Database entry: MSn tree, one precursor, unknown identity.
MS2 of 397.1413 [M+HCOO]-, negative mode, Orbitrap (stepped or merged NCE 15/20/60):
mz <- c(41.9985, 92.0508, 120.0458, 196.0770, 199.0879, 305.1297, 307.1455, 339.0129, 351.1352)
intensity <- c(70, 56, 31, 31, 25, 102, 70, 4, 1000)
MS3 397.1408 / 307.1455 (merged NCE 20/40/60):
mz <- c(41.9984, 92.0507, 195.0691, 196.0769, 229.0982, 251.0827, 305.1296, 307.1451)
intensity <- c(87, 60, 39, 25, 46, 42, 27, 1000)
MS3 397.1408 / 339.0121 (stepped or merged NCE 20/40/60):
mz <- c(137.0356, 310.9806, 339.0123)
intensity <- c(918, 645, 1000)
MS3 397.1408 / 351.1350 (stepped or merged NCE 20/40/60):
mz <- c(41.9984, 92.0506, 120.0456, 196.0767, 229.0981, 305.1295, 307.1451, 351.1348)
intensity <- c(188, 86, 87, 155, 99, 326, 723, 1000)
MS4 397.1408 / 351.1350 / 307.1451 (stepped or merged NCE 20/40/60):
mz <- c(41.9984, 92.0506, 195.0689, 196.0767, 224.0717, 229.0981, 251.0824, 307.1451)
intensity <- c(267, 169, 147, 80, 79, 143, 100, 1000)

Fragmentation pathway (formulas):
C21H21N2O6-, minus C2H2O4 gives C19H19N2O2-
C21H21N2O6-, minus CH2O2 gives C20H19N2O4-, minus CO2 gives C19H19N2O2-
formula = C20H20N2O4
smiles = O=C(O)c1cccc(C(=O)Nc2cccc(C(=O)N3CCCCC3)c2)c1
